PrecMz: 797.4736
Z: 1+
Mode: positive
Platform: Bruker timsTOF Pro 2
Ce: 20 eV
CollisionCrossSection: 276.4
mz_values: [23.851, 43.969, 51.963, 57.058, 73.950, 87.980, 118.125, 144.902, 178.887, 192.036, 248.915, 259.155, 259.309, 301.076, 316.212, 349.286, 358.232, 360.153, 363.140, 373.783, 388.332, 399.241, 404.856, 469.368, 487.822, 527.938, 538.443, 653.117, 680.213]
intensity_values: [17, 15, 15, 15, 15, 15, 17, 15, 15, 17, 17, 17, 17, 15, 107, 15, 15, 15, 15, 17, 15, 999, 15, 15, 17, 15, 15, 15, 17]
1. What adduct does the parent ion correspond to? [2M+H]+
2. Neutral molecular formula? C22H30N4O3
3. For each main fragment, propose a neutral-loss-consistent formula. 399.241 C22H31N4O3+
4. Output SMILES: CCc1nc(C2CCN(C(=O)c3ccc(OC4CCCC4)c(OC)c3)CC2)n[nH]1
